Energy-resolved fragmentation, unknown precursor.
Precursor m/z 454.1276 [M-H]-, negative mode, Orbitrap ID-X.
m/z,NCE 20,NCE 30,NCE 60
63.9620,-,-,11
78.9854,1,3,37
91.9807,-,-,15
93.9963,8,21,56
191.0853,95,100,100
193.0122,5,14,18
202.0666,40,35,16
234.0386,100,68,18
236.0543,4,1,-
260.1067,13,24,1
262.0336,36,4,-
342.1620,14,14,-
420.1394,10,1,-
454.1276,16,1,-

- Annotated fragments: 342.1620 C19H21FN3O2-, 260.1067 C10H18N3O3S-, 191.0853 C7H15N2O2S-, 93.9963 CH4NO2S-, 91.9807 CH2NO2S-, 78.9854 CH3O2S-, 63.9620 O2S-
- Anyone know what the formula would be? C20H26FN3O4S2
- 2D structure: CS(=O)(=O)NCC1CCCCN1C(=O)C1CSC2(c3ccc(F)cc3)CCC(=O)N12
